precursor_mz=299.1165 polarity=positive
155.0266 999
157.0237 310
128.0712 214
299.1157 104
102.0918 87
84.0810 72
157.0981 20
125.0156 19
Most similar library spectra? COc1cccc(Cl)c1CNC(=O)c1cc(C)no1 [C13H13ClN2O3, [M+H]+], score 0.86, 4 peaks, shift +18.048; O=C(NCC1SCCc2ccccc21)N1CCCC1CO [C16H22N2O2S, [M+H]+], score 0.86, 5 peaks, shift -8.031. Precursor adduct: [M+H]+. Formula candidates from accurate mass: C14H19ClN2O3 (+2.7 ppm), C12H15FN4O4 (+5.0 ppm), C9H20Cl2N6O (+5.6 ppm), C7H15F5N4O3 (+9.4 ppm), C11H19FO8 (+9.5 ppm); 38 CHNOPSFCl formulas within 10 ppm. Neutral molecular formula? C14H19ClN2O3. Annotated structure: COc1cc(Cl)ccc1CNC(=O)N1CCCC(O)C1. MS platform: Bruker timsTOF Pro 2. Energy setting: 20 eV. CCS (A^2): 167.8.
